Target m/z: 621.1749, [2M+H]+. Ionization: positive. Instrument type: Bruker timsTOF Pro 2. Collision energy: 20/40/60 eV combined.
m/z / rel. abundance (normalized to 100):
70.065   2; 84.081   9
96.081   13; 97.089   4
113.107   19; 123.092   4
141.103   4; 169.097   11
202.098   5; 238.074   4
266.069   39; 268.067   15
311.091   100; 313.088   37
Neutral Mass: 310.0833
Formula: C13H15ClN4O3
Precursor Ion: C26H31Cl2N8O6+
Smiles: NC1CCCCN(Cc2nc(-c3ccc(Cl)o3)no2)C1=O
